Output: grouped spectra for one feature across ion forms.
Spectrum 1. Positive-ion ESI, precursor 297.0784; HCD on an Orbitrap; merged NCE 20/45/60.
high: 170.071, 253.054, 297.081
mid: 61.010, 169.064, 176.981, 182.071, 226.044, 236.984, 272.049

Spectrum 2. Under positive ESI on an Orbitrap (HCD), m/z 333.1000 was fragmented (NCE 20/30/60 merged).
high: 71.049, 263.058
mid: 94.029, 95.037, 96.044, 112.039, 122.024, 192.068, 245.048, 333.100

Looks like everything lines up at 332.0923 from 297.0784 as [M+H-2H2O]+; 332.0927 from 333.1000 as [M+H]+ neutral.
FORMULA: C17H17ClN2O3
FRAGMENTS: from the [M+H]+ precursor, 263.058 C13H12ClN2O2+; 122.024 C6H4NO2+; 96.044 C5H6NO+; 94.029 C5H4NO+; 71.049 C4H7O+
SMILES: Cc1ccc(Cl)cc1NC(=O)c1ccnc(OC2CCOC2)c1
